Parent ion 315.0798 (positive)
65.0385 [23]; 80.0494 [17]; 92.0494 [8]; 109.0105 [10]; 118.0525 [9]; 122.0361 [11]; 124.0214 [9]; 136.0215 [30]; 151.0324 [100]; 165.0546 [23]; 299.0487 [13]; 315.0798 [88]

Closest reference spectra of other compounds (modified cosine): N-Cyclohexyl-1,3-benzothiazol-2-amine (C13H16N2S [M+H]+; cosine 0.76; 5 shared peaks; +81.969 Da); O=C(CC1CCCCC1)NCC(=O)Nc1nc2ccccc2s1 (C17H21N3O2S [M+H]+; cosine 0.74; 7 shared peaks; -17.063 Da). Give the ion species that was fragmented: [M+H]+. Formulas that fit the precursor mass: C16H14N2O3S (0.0 ppm), C8H18N4O5S2 (+2.1 ppm), C11H15ClN6OS (+2.8 ppm), C13H12F2N2O5 (+3.5 ppm); 35 CHNOPSFCl formulas within 5 ppm. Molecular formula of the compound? C16H14N2O3S. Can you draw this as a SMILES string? COc1cccc(C(=O)Nc2ccc3ncsc3c2)c1OC. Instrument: Orbitrap ID-X, MSn scans merged into one pseudo-MS2. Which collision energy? merged NCE 20/40/45/60.
